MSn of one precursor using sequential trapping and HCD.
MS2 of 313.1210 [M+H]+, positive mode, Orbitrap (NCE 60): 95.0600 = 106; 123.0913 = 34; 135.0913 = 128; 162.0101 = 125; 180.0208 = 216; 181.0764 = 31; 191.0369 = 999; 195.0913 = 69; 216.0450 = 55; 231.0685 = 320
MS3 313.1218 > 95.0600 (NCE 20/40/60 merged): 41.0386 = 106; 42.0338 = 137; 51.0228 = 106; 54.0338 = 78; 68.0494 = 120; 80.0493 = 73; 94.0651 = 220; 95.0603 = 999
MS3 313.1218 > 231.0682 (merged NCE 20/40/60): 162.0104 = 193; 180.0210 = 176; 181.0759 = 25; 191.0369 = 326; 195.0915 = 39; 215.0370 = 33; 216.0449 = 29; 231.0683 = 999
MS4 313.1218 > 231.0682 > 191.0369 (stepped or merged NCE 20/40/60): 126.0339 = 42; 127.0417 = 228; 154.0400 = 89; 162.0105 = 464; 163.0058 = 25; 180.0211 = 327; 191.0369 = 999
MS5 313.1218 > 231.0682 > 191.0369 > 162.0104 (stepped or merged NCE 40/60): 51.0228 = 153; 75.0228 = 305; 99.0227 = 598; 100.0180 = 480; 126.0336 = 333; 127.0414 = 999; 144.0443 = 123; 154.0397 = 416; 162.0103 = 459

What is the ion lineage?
C17H18ClN4+ -(C12H11ClN2)-> C5H7N2+
C17H18ClN4+ -(C4H6N2)-> C13H12ClN2+ -(C3H4)-> C10H8ClN2+ -(CH3N)-> C9H5ClN+
Formula: C17H17ClN4
Smiles: Cc1cnn(CC2CN(c3ccc4cc(Cl)ccc4n3)C2)c1
